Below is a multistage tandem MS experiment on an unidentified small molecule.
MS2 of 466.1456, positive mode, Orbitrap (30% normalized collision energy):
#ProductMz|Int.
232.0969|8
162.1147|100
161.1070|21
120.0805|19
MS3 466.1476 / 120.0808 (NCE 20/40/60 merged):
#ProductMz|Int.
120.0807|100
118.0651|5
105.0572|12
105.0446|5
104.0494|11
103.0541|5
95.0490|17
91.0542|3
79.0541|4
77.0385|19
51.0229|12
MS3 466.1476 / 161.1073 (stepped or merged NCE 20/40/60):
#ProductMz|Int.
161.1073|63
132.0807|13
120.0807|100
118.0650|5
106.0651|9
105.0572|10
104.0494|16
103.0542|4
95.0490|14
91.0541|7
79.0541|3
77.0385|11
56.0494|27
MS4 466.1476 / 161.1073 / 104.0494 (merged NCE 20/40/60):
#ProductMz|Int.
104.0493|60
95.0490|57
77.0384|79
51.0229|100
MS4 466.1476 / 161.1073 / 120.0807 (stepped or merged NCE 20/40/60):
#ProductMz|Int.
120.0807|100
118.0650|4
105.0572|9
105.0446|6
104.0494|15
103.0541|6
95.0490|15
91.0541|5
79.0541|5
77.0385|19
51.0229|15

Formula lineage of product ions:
C21H28N3O5S2+, minus C13H18N2O5S2 gives C8H10N+
C21H28N3O5S2+, minus C11H15NO5S2 gives C10H13N2+, minus C3H7N gives C7H6N+
C21H28N3O5S2+, minus C11H15NO5S2 gives C10H13N2+, minus C2H3N gives C8H10N+
Which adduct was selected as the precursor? [M+H]+. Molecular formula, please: C21H27N3O5S2. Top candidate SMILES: COc1ccc(N2CCCCS2(=O)=O)cc1S(=O)(=O)N1CCN(c2ccccc2)CC1. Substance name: 4-(1,1-dioxido-1,2-thiazinan-2-yl)-2-[(4-phenyl-1-piperazinyl)sulfonyl]phenyl methyl ether.
